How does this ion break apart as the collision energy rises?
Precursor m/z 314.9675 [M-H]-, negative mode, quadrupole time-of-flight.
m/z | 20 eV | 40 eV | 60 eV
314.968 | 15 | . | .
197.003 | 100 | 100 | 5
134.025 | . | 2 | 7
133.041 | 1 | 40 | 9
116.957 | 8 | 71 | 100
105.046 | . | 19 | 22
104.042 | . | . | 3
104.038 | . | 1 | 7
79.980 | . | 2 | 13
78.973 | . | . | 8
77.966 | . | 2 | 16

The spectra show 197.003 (C7H5N2O3S-) as the strongest signal at low energy, with 116.957 (C4H2ClS-) taking its place at high energy.
fragments	197.003 C7H5N2O3S-, 116.957 C4H2ClS-, 79.980 H2NO2S-, 77.966 NO2S-
formula	C11H9ClN2O3S2
smiles	NS(=O)(=O)c1ccc(NC(=O)c2sccc2Cl)cc1
